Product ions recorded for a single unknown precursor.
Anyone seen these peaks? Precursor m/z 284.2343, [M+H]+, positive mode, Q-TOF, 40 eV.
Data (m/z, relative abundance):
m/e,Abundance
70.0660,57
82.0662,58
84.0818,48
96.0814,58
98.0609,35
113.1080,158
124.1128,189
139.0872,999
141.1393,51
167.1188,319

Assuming [M+H]+, subtracting the adduct gives 284.2343 - 1.0073 = 283.2270 Da for the neutral.
10 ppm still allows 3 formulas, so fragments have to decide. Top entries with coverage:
C15H29N3O2 +3.7 ppm, 92%
C10H27F2N7 -9.1 ppm, 0%
C8H26FN9O +9.1 ppm, 16%
C15H29N3O2 explains the most fragment signal, so it is taken as the formula (+3.7 ppm, 3 rings plus double bonds).
Fragment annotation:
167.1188 C9H15N2O+, loss of C6H15NO
139.0872 C7H11N2O+, loss of C8H19NO
124.1128 C8H14N+, loss of C7H16N2O2
113.1080 C6H13N2+, loss of C9H17NO2
96.0814 C6H10N+, loss of C9H20N2O2
82.0662 C5H8N+, loss of C10H22N2O2
70.0660 C4H8N+, loss of C11H22N2O2; pyrrolinium (proline/pyrrolidine immonium)
Observed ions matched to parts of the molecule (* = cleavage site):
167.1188 *C(=O)N1CCC(N2CCCC2)C1
124.1128 *CCC(C*)N1CCCC1
82.0662 *C(*)N1CCCC1
70.0660 *N1CCCC1
The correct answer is N-(2-methoxy-3-methylbutyl)-[1,3'-bipyrrolidine]-1'-carboxamide, C15H29N3O2, SMILES COC(CNC(=O)N1CCC(N2CCCC2)C1)C(C)C.
